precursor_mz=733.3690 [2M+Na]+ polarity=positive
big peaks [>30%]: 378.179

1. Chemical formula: C20H25N3O3
2. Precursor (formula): C40H50N6NaO6+
3. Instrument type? Bruker timsTOF Pro 2
4. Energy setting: 20/40/60 eV combined
5. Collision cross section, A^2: 258.6
